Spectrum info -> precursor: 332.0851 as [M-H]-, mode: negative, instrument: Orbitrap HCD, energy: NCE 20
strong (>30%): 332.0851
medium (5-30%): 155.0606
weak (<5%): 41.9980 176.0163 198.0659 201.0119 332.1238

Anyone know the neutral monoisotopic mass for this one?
333.0936
Which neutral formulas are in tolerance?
C11H19N5O3S2 (-1.7 ppm), C9H19ClF2N5O2P (-2.8 ppm), C12H20N3O4PS (+3.5 ppm), C19H15N3OS (-3.6 ppm); 39 CHNOPSFCl formulas within 5 ppm
Molecular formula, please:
C19H15N3OS
SMILES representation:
Cc1[nH]c2ccccc2c1C=NNC(=O)c1csc2ccccc12
